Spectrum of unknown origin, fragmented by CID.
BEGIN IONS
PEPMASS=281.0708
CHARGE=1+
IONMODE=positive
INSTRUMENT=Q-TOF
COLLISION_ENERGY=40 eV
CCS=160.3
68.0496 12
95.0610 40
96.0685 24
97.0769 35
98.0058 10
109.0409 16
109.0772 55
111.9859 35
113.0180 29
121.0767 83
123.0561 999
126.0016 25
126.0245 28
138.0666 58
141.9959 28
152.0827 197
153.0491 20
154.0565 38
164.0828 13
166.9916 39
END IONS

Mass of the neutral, [M+H]+ basis: 281.0708 - 1.0073 = 280.0635 Da
Elemental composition C11H12N4O3S (+1.8 ppm, RDBE 8), picked from 42 formulas within 10 ppm.
Here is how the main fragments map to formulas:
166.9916 C6H3N2O2S+, loss of C5H10N2O
152.0827 C7H10N3O+, loss of C4H3NO2S
138.0666 C6H8N3O+, loss of C5H5NO2S
123.0561 C6H7N2O+, loss of C5H6N2O2S
95.0610 C5H7N2+, loss of C6H6N2O3S
Fragment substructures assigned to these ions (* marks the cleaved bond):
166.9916 *C(=O)NCc1nc(C(*)=O)cs1
152.0827 *CNC(=O)c1cc(C)nn1C
138.0666 *NC(=O)c1cc(C)nn1C
123.0561 *C(=O)c1cc(C)nn1C
Best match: 2-{[(1,3-dimethyl-1H-pyrazol-5-yl)formamido]methyl}-1,3-thiazole-4-carboxylic acid (C11H12N4O3S), SMILES Cc1cc(C(=O)NCc2nc(C(=O)O)cs2)n(C)n1
